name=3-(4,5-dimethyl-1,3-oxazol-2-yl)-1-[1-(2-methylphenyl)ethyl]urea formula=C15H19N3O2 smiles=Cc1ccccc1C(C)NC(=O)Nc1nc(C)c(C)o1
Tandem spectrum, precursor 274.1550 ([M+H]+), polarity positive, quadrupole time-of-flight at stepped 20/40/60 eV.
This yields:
70.067 47 C4H8N+
77.040 31 C6H5+
91.055 170 C7H7+
103.056 42 C8H7+
104.063 38 C8H8+
113.072 999 C5H9N2O+
115.055 26 C9H7+
117.071 103 C9H9+
119.087 721 C9H11+
156.077 178 C6H10N3O2+
Collision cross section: 165.2
